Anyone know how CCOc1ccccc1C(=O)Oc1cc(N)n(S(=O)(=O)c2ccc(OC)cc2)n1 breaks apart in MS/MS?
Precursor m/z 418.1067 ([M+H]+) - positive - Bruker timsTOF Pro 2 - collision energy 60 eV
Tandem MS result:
149.060:17
121.029:100
93.034:18
